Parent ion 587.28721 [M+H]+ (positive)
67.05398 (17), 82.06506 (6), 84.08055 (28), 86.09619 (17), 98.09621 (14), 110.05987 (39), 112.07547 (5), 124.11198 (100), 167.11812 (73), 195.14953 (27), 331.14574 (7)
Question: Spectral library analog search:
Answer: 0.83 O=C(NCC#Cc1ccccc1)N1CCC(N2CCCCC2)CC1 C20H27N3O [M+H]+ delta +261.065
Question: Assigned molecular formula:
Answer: C33H38N4O6
Question: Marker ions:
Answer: 84.08055 = tetrahydropyridinium (piperidine type)
Question: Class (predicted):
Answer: Camptothecins
Question: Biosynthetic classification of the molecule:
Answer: Alkaloids; Tryptophan alkaloids
Question: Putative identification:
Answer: irinotecan
Question: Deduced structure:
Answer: CCc1c2c(nc3ccc(OC(=O)N4CCC(N5CCCCC5)CC4)cc13)-c1cc3c(c(=O)n1C2)COC(=O)C3(O)CC
Question: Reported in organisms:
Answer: Taiwanofungus camphoratus, Glycyrrhiza glabra
Question: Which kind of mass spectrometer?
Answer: Orbitrap ID-X
Question: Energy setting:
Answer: 45% (normalized)
